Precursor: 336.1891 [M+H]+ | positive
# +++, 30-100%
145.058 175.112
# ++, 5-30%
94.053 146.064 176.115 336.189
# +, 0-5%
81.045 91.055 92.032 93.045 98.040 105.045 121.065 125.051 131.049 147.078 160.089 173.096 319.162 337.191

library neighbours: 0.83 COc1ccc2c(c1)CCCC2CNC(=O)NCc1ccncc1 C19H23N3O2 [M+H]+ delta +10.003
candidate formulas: C10H25ClF3N7 (+1.8 ppm), C18H23F2N3O (+2.7 ppm), C8H24F3N9S (-2.8 ppm), C12H25F4N3O3 (-4.1 ppm), C11H26N7O3P (-4.9 ppm); 25 CHNOPSFCl formulas within 10 ppm
formula: C18H23F2N3O
fragments: 175.112 C12H15O+; 145.058 C6H7F2N2+; 94.053 C5H6N2+; 93.045 C5H5N2+
groups: methoxy; secondary amine; benzene ring; pyrazole
smiles: COc1ccc2c(c1)CCCC2CNCc1cnn(CC(F)F)c1
name: {[1-(2,2-difluoroethyl)-1H-pyrazol-4-yl]methyl}[(6-methoxy-1,2,3,4-tetrahydronaphthalen-1-yl)methyl]amine
instrument: Bruker timsTOF Pro 2
collision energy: stepped 20/40/60 eV
ccs: 179.5
